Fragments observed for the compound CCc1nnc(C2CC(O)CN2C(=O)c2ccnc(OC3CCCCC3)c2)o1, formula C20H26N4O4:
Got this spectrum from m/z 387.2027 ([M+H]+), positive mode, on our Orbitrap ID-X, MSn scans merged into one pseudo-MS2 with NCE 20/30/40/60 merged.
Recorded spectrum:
56.0495	10	C3H6N+
67.0178	11	C4H3O+
89.0385	10
94.0287	28	C5H4NO+
116.0495	16	C8H6N+
122.0236	52	C6H4NO2+
143.0604	16	C9H7N2+
162.0550	6	C9H8NO2+
171.0554	28	C10H7N2O+
189.0659	100	C10H9N2O2+
207.0766	13	C10H11N2O3+
305.1247	14	C14H17N4O4+
